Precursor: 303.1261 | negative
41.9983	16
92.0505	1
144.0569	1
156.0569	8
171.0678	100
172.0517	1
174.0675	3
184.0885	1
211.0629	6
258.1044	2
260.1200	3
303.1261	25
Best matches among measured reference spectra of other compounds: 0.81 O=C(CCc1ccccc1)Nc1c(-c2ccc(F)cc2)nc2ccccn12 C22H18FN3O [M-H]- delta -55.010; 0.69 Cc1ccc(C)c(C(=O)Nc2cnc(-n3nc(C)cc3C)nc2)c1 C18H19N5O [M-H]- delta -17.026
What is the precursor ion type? [M-H]-
Theoretical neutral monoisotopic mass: 304.1324
What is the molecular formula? C18H16N4O
Neutral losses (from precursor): C7H8 (toluene) to 211.0629
Structure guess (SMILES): O=C(CCc1ccccc1)Nc1cnc(-c2cccnc2)nc1
Give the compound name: 3-PHENYL-N-[2-(PYRIDIN-3-YL)PYRIMIDIN-5-YL]PROPANAMIDE
MS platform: Orbitrap ID-X
Energy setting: NCE 45%
